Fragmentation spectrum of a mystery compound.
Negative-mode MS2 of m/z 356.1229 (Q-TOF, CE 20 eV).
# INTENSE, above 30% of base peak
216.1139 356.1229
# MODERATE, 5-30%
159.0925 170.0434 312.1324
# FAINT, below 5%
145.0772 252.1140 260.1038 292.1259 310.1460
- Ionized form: [M-H]-
- Determine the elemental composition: C16H18F3N3O3
- Compound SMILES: CCc1nc2ccccc2n1CC(=O)N(CCC(F)(F)F)CC(=O)O
